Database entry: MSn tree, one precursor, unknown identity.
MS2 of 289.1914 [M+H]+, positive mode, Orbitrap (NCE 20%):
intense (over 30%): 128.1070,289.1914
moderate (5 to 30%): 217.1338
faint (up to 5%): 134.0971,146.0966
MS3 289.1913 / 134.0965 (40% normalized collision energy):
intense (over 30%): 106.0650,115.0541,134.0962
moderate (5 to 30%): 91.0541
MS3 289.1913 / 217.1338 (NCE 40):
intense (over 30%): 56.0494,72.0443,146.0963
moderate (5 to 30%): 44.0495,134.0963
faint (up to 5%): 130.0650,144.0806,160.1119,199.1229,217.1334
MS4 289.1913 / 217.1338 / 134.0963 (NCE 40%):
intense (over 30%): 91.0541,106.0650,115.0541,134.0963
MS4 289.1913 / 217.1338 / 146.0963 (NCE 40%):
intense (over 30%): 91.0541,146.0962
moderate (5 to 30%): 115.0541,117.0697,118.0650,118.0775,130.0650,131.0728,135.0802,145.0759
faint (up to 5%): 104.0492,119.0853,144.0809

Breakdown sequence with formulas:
C17H25N2O2+, minus C8H13NO2 gives C9H12N+
C17H25N2O2+, minus C4H8O gives C13H17N2O+, minus C4H5NO gives C9H12N+
C17H25N2O2+, minus C4H8O gives C13H17N2O+, minus C3H5NO gives C10H12N+
Question: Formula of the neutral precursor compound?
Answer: C17H24N2O2
Question: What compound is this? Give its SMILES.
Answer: CC1(C)COCCN1CC(=O)Nc1ccc2c(c1)CCC2
